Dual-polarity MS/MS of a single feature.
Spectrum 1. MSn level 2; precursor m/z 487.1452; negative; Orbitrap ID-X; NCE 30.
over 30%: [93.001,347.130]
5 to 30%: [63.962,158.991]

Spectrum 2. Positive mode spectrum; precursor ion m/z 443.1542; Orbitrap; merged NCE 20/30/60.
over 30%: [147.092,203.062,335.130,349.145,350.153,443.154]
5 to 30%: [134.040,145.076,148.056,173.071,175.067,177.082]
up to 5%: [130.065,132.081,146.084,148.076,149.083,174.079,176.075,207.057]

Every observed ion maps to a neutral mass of 442.1470 from 487.1452 as [M+HCOO]-; 442.1469 from 443.1542 as [M+H]+.
{"formula": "C22H23FN4O3S", "fragments": "from the [M+HCOO]- precursor, 63.962 O2S-", "smiles": "CCS(=O)(=O)N1CCCc2cc(NC(=O)c3cc(-c4ccc(F)cc4)nn3C)ccc21"}
